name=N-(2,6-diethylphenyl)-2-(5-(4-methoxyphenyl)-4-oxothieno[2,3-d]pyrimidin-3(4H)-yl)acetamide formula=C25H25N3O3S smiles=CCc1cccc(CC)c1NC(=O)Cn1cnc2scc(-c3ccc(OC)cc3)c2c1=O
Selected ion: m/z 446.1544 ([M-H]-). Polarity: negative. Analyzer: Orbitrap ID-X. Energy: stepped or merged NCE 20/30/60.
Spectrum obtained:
intense [>30%] at m/z 271.054 [C14H11N2O2S-], 446.154 [C25H24N3O3S-].
moderate [5-30%] at m/z 256.031 [C13H8N2O2S-], 242.015 [C12H6N2O2S-], 257.039 [C13H9N2O2S-], 189.038.
faint [<5%] at m/z 41.998 [CNO-], 200.017, 174.014, 228.036 [C12H8N2OS-], 111.002.
